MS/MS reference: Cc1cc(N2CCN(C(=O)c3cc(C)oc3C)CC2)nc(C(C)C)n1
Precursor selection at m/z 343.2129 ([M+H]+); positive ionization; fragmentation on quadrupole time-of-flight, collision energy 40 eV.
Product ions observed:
# Peak m/z, RelativeIntensity, annotation
70.0654, 9, C4H8N+
121.0651, 4, 
123.0444, 100, C7H7O2+
149.0596, 5, C9H9O2+
178.1342, 16, C10H16N3+
192.1026, 75, C11H14NO2+
221.1761, 13, C12H21N4+
343.2135, 37, C19H27N4O2+
